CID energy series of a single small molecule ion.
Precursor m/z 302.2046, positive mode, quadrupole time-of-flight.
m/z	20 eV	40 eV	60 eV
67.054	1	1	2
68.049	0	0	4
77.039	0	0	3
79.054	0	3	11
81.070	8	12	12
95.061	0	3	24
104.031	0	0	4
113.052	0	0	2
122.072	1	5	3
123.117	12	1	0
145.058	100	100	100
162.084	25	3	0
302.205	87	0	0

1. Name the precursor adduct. [M+H]+
2. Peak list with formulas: 162.084 C6H10F2N3+; 145.058 C6H7F2N2+; 123.117 C9H15+; 81.070 C6H9+; 79.054 C6H7+
3. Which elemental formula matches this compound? C15H25F2N3O
4. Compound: {1-[1-({[3-(difluoromethyl)-1-methyl-1H-pyrazol-4-yl]methyl}amino)-2-methylpropyl]cyclobutyl}methanol
5. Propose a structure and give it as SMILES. C1CCC1(CO)C(NCc1cn(C)nc1C(F)F)C(C)C
